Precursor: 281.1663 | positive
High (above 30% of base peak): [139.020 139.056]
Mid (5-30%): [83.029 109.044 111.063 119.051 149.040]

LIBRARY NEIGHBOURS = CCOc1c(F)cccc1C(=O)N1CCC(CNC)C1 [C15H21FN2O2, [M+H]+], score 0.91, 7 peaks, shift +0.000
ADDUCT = [M+H]+
CANDIDATE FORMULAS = C15H21FN2O2 (+1.1 ppm), C14H26ClFO2 (-5.4 ppm), C13H20F4N2 (+9.9 ppm); 13 CHNOPSFCl formulas within 10 ppm
FORMULA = C15H21FN2O2
FRAGMENTS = 149.040 C9H6FO+; 139.056 C8H8FO+; 139.020 C7H4FO2+; 109.044 C7H6F+; 83.029 C5H4F+
DIAGNOSTIC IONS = 109.044 = fluorobenzyl
SMILES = CCOc1c(F)cccc1C(=O)N1CCC(NC)CC1
NAME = 1-(2-ethoxy-3-fluorobenzoyl)-N-methylpiperidin-4-amine
INSTRUMENT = Bruker timsTOF Pro 2
COLLISION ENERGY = 40 eV
CCS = 160.0
